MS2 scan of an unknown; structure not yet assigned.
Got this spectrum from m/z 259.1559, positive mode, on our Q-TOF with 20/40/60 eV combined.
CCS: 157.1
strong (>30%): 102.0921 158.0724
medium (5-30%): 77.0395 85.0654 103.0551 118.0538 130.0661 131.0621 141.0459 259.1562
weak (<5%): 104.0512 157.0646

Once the [M+H]+ adduct is accounted for, M = 259.1559 - 1.0073 = 258.1486 Da.
Accurate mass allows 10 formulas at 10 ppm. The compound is C14H18N4O (+2.2 ppm, 8 rings plus double bonds).
Annotated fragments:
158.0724 C9H8N3+, loss of C5H11NO
141.0459 C9H5N2+, loss of C5H14N2O
131.0621 C8H7N2+, loss of C6H12N2O
118.0538 C7H6N2+, loss of C7H13N2O
102.0921 C5H12NO+, loss of C9H7N3
85.0654 C5H9O+, loss of C9H10N4
Fragment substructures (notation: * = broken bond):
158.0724 *Cc1c[nH]nc1-c1cccnc1
102.0921 *NCC1CCCO1
85.0654 *CC1CCCO1
Result: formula C14H18N4O, SMILES c1cncc(-c2n[nH]cc2CNCC2CCCO2)c1
